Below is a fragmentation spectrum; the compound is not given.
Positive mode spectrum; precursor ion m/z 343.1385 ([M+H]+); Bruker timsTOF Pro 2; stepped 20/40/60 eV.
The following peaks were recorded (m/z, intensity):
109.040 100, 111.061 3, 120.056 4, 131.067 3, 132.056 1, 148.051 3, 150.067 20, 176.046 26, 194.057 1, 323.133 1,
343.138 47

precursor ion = C15H18F3N4O2+
fragments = 176.046 C8H6N3O2+, 150.067 C7H8N3O+, 120.056 C6H6N3+
formula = C15H17F3N4O2
smiles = Cn1ccc(-c2cc(C(=O)NC(C3CCCC3)C(F)(F)F)no2)n1
